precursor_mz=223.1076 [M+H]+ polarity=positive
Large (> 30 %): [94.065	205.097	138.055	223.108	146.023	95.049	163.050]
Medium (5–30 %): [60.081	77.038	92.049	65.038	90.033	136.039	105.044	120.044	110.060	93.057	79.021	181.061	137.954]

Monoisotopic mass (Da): 222.1004. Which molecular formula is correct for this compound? C11H14N2O3. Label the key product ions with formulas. 205.097 C11H13N2O2+, 146.023 C8H4NO2+, 138.055 C7H8NO2+, 95.049 C6H7O+, 94.065 C6H8N+. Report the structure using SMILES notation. CC(C)NC(=O)Nc1cccc(C(=O)O)c1. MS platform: Orbitrap ID-X. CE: NCE 20/30/60 merged.
